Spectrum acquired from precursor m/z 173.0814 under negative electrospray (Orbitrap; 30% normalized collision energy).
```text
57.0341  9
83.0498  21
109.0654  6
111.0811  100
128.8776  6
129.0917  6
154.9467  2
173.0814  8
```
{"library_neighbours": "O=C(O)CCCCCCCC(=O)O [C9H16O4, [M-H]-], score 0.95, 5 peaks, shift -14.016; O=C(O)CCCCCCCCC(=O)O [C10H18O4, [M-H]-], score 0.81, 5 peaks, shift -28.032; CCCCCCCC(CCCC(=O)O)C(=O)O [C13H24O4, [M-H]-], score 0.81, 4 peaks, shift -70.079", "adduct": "[M-H]-", "neutral_mass": "174.0892", "candidate_formulas": "C8H14O4 (-3.1 ppm), C9H15FS (+4.7 ppm)", "formula": "C8H14O4", "fragments": "129.0917 C7H13O2-, 111.0811 C7H11O-, 109.0654 C7H9O-, 83.0498 C5H7O-, 57.0341 C3H5O-", "class": "Lipids and lipid-like molecules > Fatty Acyls > Fatty acids and conjugates", "np_class": "Fatty acids / Fatty Acids and Conjugates / Dicarboxylic acids", "smiles": "O=C(O)CCCCCCC(=O)O", "name": "Octanedioic acid", "reported_from": "Stellaria dichotoma, Rhodiola sacra, Trichosanthes tricuspidata, Trichosanthes kirilowii"}
